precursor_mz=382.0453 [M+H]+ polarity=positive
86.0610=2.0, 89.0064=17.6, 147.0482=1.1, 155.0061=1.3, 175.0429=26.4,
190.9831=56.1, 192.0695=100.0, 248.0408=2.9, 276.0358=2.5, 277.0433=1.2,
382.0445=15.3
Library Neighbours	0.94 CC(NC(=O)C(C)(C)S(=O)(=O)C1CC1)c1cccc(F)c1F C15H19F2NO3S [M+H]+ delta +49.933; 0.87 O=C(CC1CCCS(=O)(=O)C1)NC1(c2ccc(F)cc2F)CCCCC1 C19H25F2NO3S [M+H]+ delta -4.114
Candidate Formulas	C15H18Cl2FNO3S (+3.1 ppm), C11H17Cl2N7S2 (+4.3 ppm), C8H12ClF4N7O2S (-4.6 ppm), C19H12FN3OS2 (-6.7 ppm); 176 CHNOPSFCl formulas within 10 ppm
Formula	C15H18Cl2FNO3S
Precursor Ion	C15H19Cl2FNO3S+
Fragments	192.0695 C7H14NO3S+; 190.9831 C8H6Cl2F+; 175.0429 C7H11O3S+
Smiles	CC(NC(=O)C(C)(C)S(=O)(=O)C1CC1)c1c(Cl)ccc(F)c1Cl
Instrument	Bruker timsTOF Pro 2
Collision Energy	20 eV
Ccs	177.4
